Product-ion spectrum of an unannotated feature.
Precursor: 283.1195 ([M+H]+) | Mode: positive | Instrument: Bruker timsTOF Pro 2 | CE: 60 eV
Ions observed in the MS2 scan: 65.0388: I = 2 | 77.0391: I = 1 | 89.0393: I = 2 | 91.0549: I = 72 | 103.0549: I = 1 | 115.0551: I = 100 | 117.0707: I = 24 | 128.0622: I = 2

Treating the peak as [M+H]+ leaves a neutral of 283.1195 - 1.0073 = 282.1122 Da.
Formula: C15H14N4O2, +1.9 ppm, RDBE 11 (one of 25 candidates at 10 ppm).
Formulas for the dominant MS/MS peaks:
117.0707 C9H9+, loss of C6H6N4O2
115.0551 C9H7+, loss of C6H8N4O2
91.0549 C7H7+, loss of C8H8N4O2
The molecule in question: 3-[(5-methyl-1,2,4-oxadiazol-3-yl)methyl]-5-(1-phenylcyclopropyl)-1,2,4-oxadiazole (C15H14N4O2), SMILES c1ccccc1C1(c2nc(Cc3noc(C)n3)no2)CC1.
